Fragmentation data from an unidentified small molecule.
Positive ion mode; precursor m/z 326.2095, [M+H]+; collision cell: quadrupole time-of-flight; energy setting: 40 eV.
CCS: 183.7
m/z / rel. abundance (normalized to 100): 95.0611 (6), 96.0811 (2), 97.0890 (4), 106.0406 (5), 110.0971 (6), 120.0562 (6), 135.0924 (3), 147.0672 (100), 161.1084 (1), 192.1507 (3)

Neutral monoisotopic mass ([M+H]+): 326.2095 - 1.0073 = 325.2022 Da
My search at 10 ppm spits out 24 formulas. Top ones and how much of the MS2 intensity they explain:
C14H24FN7O -1.3 ppm, 100%
C17H23N7 +2.2 ppm, 100%
C16H28ClN5 -3.4 ppm, 27%
C14H27N7S -8.1 ppm, 100%
Coverage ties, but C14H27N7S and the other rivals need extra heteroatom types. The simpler C17H23N7 is right (+2.2 ppm; RDBE 10).
My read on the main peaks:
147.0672 C7H7N4+, loss of C10H17N3
135.0924 C8H11N2+, loss of C9H13N5
120.0562 C6H6N3+, loss of C11H18N4
110.0971 C7H12N+, loss of C10H12N6
106.0406 C5H4N3+, loss of C12H20N4
97.0890 C6H11N+, loss of C11H13N6
95.0611 C5H7N2+, loss of C12H17N5
Conclusion: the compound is CN(CC1CCCN(C)C1c1ccnn1C)c1cnc(C#N)cn1, formula C17H23N7.
